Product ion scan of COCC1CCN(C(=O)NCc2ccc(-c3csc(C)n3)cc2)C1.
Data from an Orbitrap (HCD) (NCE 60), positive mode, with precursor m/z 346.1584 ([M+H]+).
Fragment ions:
42.0337 25 C2H4N+
45.0334 53 C2H5O+
55.0540 77 C4H7+
56.0493 197 C3H6N+
67.0539 41 C5H7+
84.0805 380 C5H10N+
103.0539 28
116.1067 129 C6H14NO+
135.0259 22
147.0260 737
176.0528 70 C10H10NS+
188.0526 999 C11H10NS+
